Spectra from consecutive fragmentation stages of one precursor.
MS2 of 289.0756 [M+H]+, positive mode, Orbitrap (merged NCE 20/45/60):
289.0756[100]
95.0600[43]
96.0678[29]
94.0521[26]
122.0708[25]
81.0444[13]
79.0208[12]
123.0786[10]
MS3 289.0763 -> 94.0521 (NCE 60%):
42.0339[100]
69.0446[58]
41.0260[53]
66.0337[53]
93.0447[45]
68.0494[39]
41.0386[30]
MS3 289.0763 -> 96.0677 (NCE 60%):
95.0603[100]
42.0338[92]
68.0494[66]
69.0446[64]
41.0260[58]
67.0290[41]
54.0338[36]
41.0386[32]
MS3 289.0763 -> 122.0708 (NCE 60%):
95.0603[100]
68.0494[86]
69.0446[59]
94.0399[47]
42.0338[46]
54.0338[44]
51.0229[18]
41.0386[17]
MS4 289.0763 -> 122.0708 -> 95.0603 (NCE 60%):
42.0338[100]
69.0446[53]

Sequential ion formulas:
C13H13N4O2S+ -(C8H7N2O2S)-> C5H6N2+
C13H13N4O2S+ -(C8H5N2O2S)-> C5H8N2+
C13H13N4O2S+ -(C7H5NO2S)-> C6H8N3+ -(CHN)-> C5H7N2+
- Give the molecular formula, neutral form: C13H12N4O2S
- Suggested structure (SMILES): N#Cc1ccc(S(=O)(=O)N2CCn3nccc3C2)cc1
